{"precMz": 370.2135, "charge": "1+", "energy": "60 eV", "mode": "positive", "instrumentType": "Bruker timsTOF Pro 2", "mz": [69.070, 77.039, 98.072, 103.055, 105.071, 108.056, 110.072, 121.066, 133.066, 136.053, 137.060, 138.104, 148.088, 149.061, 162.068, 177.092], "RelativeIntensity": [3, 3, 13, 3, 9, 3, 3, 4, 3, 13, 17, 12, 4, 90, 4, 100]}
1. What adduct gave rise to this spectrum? [M+H]+
2. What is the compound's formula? C21H27N3O3
3. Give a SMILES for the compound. Cc1cc(NC(=O)C(C)(C)c2ccc3c(c2)OCCO3)nn1C(C)C1CC1
4. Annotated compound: N-[1-(1-cyclopropylethyl)-5-methyl-1H-pyrazol-3-yl]-2-(2,3-dihydro-1,4-benzodioxin-6-yl)-2-methylpropanamide
